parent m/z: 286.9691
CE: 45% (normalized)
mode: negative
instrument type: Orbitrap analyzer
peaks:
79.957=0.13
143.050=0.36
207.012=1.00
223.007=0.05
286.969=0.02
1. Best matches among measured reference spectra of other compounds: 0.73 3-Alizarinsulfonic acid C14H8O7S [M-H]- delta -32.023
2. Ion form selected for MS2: [M-H]-
3. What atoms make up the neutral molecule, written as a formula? C10H8O6S2
4. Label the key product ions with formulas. 207.012 C10H7O3S-, 79.957 O3S-
5. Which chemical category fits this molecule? Naphthalene sulfonic acids and derivatives
6. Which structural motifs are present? sulfonic acid, benzene ring
7. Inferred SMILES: O=S(=O)(O)c1cccc2c(S(=O)(=O)O)cccc12
8. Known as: 1,5-NAPHTHALENEDISULFONIC ACID
